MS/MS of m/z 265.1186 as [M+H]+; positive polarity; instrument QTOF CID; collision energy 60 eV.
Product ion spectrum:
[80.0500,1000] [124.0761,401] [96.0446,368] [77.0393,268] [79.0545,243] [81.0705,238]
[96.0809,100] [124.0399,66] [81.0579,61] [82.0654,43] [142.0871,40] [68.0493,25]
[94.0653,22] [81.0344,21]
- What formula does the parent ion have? C13H17N2O4+
- formula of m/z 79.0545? C6H7+
- Which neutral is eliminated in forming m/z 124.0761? C6H7NO3
- Which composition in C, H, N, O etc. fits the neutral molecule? C13H16N2O4
- Substructures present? carboxylic acid; amide; pyrrolidine
- Annotation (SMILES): Cc1cc(CC(=O)N2C3CCC2C(C(=O)O)C3)no1
